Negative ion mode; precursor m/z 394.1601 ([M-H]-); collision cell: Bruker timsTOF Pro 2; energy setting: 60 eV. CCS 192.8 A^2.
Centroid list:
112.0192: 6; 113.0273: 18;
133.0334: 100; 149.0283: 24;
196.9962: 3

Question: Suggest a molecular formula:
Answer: C19H26FN3O3S
Question: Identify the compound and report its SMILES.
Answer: N1(S(=O)(=O)c2c[nH]c3cccc(F)c23)CCC(OCCN2CCCC2)CC1
